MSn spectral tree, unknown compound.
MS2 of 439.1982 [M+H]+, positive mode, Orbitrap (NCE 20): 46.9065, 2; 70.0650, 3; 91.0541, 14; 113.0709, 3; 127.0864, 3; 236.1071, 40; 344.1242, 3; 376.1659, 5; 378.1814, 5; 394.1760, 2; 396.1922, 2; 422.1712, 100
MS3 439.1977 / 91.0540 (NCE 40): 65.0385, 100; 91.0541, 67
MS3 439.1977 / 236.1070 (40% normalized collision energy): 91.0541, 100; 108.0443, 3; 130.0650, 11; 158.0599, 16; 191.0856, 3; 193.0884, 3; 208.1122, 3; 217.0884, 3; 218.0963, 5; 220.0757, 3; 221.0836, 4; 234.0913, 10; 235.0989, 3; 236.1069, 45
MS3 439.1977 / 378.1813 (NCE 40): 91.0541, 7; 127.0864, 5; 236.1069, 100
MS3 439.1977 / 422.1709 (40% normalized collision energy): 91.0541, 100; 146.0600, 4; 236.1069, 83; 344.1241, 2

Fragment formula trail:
C23H27N4O5+, minus C16H20N4O5 gives C7H7+
C23H27N4O5+, minus C7H13N3O4 gives C16H14NO+
C23H27N4O5+, minus CH3NO2 gives C22H24N3O3+
C23H27N4O5+, minus H3N gives C23H24N3O5+
Composition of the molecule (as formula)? C23H26N4O5. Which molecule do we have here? EiM08-11065. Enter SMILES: O=C(O)C(CCCNC(N)=O)NC(=O)Cn1ccc2cc(OCc3ccccc3)ccc21.
